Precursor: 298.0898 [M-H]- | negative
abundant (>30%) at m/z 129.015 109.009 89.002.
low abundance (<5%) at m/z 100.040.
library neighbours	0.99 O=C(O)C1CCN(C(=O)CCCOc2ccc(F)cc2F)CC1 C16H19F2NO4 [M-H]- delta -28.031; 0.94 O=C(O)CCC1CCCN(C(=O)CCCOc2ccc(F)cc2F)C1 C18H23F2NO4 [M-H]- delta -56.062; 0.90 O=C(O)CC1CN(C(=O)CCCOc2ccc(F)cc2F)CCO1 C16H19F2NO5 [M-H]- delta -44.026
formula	C14H15F2NO4
groups	carboxylic acid; amide; benzene ring; aryl fluoride
smiles	c1cc(OCCCC(=O)NC2(C(=O)O)CC2)c(F)cc1F
instrument	Bruker timsTOF Pro 2
collision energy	60 eV
ccs	167.0
